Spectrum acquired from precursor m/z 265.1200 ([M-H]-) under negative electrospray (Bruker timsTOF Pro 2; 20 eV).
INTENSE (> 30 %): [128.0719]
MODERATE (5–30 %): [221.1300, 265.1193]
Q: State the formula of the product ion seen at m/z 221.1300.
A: C12H17N2O2-
Q: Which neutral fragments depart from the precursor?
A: CO2 (carbon dioxide) to 221.1300
Q: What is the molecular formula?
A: C13H18N2O4
Q: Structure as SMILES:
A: Cc1noc(C)c1CC(=O)N1CCC(C)(C(=O)O)C1
